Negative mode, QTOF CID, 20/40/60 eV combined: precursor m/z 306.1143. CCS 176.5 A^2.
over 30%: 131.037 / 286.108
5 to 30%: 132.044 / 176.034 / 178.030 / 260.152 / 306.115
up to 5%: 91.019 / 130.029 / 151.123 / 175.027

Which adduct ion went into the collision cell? [M-H]-. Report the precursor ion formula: C16H17FNO4-. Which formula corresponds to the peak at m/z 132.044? C8H6NO-. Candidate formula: C16H18FNO4. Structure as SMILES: CC(=O)Nc1cc(C(=O)OC2(C3CCOC3)CC2)ccc1F.
